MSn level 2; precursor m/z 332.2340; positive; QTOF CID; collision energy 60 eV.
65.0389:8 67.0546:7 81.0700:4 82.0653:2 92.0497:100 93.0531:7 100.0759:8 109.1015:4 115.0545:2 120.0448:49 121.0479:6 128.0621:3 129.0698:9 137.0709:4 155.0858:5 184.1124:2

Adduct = [M+H]+
Candidate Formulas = C16H30FN3O3 (-1.2 ppm), C19H29N3O2 (+2.3 ppm), C14H30ClN7 (+4.8 ppm), C14H29F4N3O (+6.2 ppm); 14 CHNOPSFCl formulas within 10 ppm
Formula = C19H29N3O2
Smiles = Cc1ncccc1C(=O)NCC1(CN2CCOCC2)CCCCC1
